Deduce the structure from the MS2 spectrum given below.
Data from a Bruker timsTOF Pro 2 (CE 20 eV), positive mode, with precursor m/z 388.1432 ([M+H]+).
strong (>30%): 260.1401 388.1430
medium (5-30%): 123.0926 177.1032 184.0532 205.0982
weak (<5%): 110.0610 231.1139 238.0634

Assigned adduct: [M+H]+. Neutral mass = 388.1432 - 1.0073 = 387.1359 Da.
Formula: C20H22ClN3O3, +2.5 ppm, RDBE 11 (one of 110 candidates at 10 ppm).
Annotated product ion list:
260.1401 C14H18N3O2+, loss of C6H5ClO
184.0532 C9H11ClNO+, loss of C11H12N2O2
123.0926 C7H11N2+, loss of C13H12ClNO3
The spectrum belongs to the C20H22ClN3O3 compound CCN(C(=O)C1CC(=O)N(CCOc2ccccc2Cl)C1)c1cccnc1.
